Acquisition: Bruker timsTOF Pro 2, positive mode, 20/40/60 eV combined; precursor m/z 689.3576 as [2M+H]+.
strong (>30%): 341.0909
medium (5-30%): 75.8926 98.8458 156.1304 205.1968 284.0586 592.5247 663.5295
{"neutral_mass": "344.1736", "formula": "C19H24N2O4", "precursor_ion": "C38H49N4O8+", "name": "ethyl 1-(1-methyl-2-oxo-1,2,3,4-tetrahydroquinoline-4-carbonyl)piperidine-3-carboxylate", "smiles": "CCOC(=O)C1CCCN(C(=O)C2CC(=O)N(C)c3ccccc32)C1"}
